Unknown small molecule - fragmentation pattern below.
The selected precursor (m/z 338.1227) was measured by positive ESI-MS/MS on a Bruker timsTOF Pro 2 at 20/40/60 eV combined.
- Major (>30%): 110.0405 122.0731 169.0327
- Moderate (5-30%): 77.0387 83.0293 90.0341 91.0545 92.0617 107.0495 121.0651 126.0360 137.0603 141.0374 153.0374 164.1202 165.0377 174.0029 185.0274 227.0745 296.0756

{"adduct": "[M+H]+", "formula": "C17H20FNO3S", "groups": "aniline nitrogen; sulfonamide; benzene ring; aryl fluoride", "smiles": "CCCOc1cc(C)c(C)cc1S(=O)(=O)Nc1ccccc1F"}
